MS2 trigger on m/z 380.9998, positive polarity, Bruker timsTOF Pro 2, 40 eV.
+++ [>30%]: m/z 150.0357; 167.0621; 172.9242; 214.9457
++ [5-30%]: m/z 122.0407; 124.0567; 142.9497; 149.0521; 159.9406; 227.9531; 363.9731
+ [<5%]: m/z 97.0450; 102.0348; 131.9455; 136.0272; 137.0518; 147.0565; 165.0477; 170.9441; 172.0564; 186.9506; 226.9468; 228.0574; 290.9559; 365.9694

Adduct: [M+H]+
Precursor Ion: C14H11BrFN4O3+
Neutral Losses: H3N (ammonia) to 363.9731
Formula: C14H10BrFN4O3
Groups: amide; aniline nitrogen; benzene ring; furan; aryl fluoride; aryl bromide
Smiles: NC(=O)c1cc(NCc2nnc(-c3ccc(Br)o3)o2)ccc1F
